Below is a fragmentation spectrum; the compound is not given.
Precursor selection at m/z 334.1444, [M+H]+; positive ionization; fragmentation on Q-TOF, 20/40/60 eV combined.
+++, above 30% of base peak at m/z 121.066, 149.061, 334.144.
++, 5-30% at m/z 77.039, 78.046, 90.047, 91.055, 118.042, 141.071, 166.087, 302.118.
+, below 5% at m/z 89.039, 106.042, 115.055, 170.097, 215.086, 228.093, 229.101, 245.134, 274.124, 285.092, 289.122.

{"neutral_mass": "333.1365", "precursor_ion": "C21H20NO3+", "fragments": "302.118 C20H16NO2+; 149.061 C9H9O2+; 141.071 C11H9+; 121.066 C8H9O+; 91.055 C7H7+", "neutral_losses": "CH4O (methanol) to 302.118", "diagnostic_ions": "91.055 = benzyl/tropylium; 77.039 = phenyl", "formula": "C21H19NO3", "rdbe": "13", "groups": "ester, amide, methoxy, benzene ring", "smiles": "COC(=O)c1ccc(CNC(=O)Cc2ccc3ccccc3c2)cc1"}
